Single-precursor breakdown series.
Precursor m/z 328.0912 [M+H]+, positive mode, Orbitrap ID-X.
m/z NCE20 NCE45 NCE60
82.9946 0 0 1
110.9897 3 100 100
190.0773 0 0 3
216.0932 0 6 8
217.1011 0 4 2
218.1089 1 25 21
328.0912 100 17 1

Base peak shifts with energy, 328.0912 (C17H15FN3OS+) first, then 110.9897 (C5H3OS+) at the top of the ramp.
{"fragments": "218.1089 C12H13FN3+; 110.9897 C5H3OS+", "formula": "C17H14FN3OS", "name": "2-(2-FLUOROPHENYL)-8-(THIOPHENE-3-CARBONYL)-5H,6H,7H,8H-IMIDAZO[1,2-A]PYRIMIDINE", "smiles": "c1cc(C(=O)N2CCCn3cc(-c4ccccc4F)nc32)cs1"}
